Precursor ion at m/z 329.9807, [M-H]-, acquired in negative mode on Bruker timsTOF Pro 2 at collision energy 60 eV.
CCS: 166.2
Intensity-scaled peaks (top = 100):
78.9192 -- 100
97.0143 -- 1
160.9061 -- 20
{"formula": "C12H14BrNO3S", "smiles": "CC1CC1C(=O)NC(Cc1sccc1Br)C(=O)O", "name": "(2S)-3-(3-bromothiophen-2-yl)-2-[(2-methylcyclopropyl)formamido]propanoic acid"}
